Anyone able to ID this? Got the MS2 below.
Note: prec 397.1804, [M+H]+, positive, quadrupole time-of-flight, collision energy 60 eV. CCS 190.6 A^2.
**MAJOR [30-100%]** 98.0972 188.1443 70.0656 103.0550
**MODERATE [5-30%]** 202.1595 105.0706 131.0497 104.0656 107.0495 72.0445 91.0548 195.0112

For [M+H]+ the neutral molecule weighs 397.1804 - 1.0073 = 396.1731.
Accurate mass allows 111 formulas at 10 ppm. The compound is C19H28N2O5S (+3.1 ppm, 7 rings plus double bonds).
Formulas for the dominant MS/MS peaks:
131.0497 C9H7O+, loss of C10H22N2O4S
105.0706 C8H9+, loss of C11H20N2O5S
103.0550 C8H7+, loss of C11H22N2O5S
98.0972 C6H12N+, loss of C13H17NO5S
91.0548 C7H7+, loss of C12H22N2O5S; benzyl/tropylium
72.0445 C3H6NO+, loss of C16H23NO4S
70.0656 C4H8N+, loss of C15H21NO5S
Possible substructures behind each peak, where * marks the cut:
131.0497 *C(=O)CCc1ccc(*)cc1
105.0706 *CCc1ccc(*)cc1
103.0550 *CCc1ccc(*)cc1
98.0972 *N1CCCCCC1
Pretty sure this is COC(=O)CCNC(=O)CCc1ccc(S(=O)(=O)N2CCCCCC2)cc1 - formula checks out as C19H28N2O5S.
